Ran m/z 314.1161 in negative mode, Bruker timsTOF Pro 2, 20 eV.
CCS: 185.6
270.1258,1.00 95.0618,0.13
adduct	[M-H]-
formula	C16H17N3O4
precursor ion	C16H16N3O4-
fragments	270.1258 C15H16N3O2-; 95.0618 C5H7N2-
groups	carboxylic acid; amide; benzene ring; pyrazole
smiles	CCc1cc(C(=O)NC(C(=O)O)c2ccc3c(c2)CCO3)n[nH]1
